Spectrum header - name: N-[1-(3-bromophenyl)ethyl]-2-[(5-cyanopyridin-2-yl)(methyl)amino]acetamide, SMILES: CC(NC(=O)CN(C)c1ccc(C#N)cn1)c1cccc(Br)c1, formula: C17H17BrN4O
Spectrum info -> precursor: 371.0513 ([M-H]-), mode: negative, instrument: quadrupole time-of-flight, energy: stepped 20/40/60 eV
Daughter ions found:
371.0518 (100, C17H16BrN4O-), 103.0307 (46, C6H3N2-), 146.0715 (41, C8H8N3-), 78.9195 (25, Br-), 131.0488 (18, C9H7O-), 172.0521 (15, C9H6N3O-), 157.0274 (13, C8H3N3O-), 132.0563 (10, C7H6N3-)
